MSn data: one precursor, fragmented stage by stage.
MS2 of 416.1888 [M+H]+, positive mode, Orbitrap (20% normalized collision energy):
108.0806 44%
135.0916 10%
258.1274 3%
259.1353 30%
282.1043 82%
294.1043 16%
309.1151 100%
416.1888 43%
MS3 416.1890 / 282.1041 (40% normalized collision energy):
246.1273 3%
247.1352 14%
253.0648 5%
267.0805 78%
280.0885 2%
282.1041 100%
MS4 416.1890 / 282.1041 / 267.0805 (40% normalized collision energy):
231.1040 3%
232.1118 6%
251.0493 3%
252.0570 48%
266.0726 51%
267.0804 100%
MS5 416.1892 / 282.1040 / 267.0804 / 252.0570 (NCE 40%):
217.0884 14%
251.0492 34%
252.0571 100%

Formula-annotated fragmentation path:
C26H27ClN3+, minus C8H10N2 gives C18H17ClN+, minus CH3 gives C17H14ClN+, minus CH3 gives C16H11ClN+
Question: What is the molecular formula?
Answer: C26H26ClN3
Question: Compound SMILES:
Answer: Cc1cncc(CN2CCC(=C3c4ccc(Cl)cc4CCc4cccnc43)CC2)c1
Question: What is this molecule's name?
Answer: Rupatadine
